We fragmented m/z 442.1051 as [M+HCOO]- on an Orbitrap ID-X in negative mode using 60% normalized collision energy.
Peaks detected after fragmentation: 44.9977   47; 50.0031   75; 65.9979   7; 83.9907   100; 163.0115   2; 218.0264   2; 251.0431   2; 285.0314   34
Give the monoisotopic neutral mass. 397.1072. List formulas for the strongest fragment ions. 285.0314 C12H8F3N2OS-; 50.0031 C3N-. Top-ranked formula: C18H18F3N3O2S. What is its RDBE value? 10. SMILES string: c1(C(F)(F)F)cccc(CNC(=O)c2csc(C(=O)NC3CCCC3)n2)c1. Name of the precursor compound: N2-CYCLOPENTYL-N4-{[3-(TRIFLUOROMETHYL)PHENYL]METHYL}-1,3-THIAZOLE-2,4-DICARBOXAMIDE.
